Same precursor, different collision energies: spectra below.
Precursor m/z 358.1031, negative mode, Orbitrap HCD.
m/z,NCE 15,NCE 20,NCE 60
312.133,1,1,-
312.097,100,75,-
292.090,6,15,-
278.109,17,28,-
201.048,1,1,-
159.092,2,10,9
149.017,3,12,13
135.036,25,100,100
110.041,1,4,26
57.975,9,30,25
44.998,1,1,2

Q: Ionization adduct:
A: [M+HCOO]-
Q: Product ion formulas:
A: 312.097 C17H15FN3S-; 292.090 C17H14N3S-; 149.017 C7H5N2S-; 110.041 C6H5FN-; 57.975 CNS-
Q: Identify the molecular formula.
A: C17H16FN3S
Q: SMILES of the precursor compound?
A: Fc1ccccc1NC(=S)NCCc1c[nH]c2ccccc12
